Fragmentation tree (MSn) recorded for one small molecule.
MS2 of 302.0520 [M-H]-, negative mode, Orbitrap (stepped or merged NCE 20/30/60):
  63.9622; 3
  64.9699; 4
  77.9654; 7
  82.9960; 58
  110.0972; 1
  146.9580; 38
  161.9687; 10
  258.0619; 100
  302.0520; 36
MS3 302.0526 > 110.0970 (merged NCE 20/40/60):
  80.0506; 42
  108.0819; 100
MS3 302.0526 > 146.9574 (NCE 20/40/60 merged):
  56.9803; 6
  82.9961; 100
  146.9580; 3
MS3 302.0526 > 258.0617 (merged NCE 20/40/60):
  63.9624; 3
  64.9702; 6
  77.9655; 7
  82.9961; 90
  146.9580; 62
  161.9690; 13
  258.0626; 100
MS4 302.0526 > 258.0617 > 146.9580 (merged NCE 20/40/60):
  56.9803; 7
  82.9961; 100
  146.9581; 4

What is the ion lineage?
C12H16NO4S2- -(C5H4O4S2)-> C7H12N-
C12H16NO4S2- -(C8H13NO2)-> C4H3O2S2-
C12H16NO4S2- -(CO2)-> C11H16NO2S2- -(C7H13N)-> C4H3O2S2-
- Formula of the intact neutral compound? C12H17NO4S2
- Structure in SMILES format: CC(C)C1(C(=O)O)CCN(S(=O)(=O)c2cccs2)C1
